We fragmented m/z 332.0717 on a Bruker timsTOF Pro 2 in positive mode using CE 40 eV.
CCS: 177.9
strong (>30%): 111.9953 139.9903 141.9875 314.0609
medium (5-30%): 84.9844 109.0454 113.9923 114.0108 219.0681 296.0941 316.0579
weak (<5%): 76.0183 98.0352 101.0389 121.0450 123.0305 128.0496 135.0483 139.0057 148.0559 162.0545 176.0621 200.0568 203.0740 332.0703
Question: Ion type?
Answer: [M+H]+
Question: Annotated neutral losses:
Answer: H2O (water) to 314.0609; ClH (hydrogen chloride) to 296.0941
Question: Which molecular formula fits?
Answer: C15H11ClFN5O
Question: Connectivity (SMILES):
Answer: O=C(Nc1n[nH]c(Cc2cccc(F)c2)n1)c1ccncc1Cl
